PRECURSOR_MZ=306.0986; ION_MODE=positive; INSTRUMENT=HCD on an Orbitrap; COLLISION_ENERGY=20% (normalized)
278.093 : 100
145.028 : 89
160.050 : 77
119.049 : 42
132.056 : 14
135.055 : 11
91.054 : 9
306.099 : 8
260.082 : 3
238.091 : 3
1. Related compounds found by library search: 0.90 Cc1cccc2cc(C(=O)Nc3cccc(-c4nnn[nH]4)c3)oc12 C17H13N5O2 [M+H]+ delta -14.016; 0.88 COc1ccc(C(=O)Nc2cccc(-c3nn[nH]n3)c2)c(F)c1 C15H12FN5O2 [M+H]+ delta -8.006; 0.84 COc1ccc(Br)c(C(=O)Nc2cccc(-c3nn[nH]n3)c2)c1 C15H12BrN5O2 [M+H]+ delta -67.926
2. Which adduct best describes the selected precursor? [M+H]+
3. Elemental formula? C16H11N5O2
4. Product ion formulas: 145.028 C9H5O2+, 119.049 C8H7O+, 91.054 C7H7+
5. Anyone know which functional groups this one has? amide; benzene ring; furan
6. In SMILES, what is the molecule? O=C(Nc1cccc(-c2nn[nH]n2)c1)c1cc2ccccc2o1
